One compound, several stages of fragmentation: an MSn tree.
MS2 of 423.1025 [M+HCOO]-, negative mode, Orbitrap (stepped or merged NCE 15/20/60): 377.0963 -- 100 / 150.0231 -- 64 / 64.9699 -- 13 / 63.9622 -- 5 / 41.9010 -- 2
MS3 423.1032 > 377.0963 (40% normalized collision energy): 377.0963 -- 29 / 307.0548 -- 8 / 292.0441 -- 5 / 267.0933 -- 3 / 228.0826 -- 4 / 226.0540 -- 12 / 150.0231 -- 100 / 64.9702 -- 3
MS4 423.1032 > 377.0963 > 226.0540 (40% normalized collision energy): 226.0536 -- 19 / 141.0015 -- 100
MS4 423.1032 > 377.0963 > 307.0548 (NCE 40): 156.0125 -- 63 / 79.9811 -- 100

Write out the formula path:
C19H20FN2O6S- -(CH2O2)-> C18H18FN2O4S- -(C8H6FNO)-> C10H12NO3S-
C19H20FN2O6S- -(CH2O2)-> C18H18FN2O4S- -(CH7FO2)-> C17H11N2O2S-
Formula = C18H19FN2O4S
Smiles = Cc1cc(NC(=O)c2cccc(S(=O)(=O)NC3CCOC3)c2)ccc1F
